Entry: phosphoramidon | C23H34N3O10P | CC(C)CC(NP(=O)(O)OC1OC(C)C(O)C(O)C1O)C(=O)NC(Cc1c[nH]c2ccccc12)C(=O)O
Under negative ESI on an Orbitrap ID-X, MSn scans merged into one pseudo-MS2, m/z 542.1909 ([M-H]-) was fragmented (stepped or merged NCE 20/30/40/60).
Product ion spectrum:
strong (>30%): 78.9588 [O3P-] 192.0428 [C6H11NO4P-] 378.1207
medium (5-30%): 96.9694 [H2O4P-] 542.1889 [C23H33N3O10P-]
weak (<5%): 62.9639 [O2P-] 95.9853 [H3NO3P-] 105.9698 [CHNO3P-] 116.0503 [C8H6N-] 164.0480 [C5H11NO3P-] 396.1309
